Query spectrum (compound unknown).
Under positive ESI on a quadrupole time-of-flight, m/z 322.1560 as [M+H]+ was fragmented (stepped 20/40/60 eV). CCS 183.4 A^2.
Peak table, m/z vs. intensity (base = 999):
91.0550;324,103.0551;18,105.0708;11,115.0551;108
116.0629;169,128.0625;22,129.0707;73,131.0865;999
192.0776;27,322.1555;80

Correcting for [M+H]+, the parent compound comes out at 322.1560 - 1.0073 = 321.1487 Da.
34 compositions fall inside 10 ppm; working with C19H19N3O2 (+3.1 ppm; RDBE 12).
With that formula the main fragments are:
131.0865 C10H11+, loss of C9H9N3O2
129.0707 C10H9+, loss of C9H11N3O2
116.0629 C9H8+, loss of C10H12N3O2
115.0551 C9H7+, loss of C10H13N3O2
91.0550 C7H7+, loss of C12H13N3O2; benzyl/tropylium
Annotated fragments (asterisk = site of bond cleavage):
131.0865 *Cc1ccc2c(c1)CCC2
129.0707 *Cc1ccc2c(c1)CCC2
116.0629 *c1ccc2c(c1)CCC2
115.0551 *c1ccc2c(c1)CCC2
Answer: C19H19N3O2, Cc1cc(C(=O)NCc2ccc3c(c2)CCC3)c2c(C)noc2n1
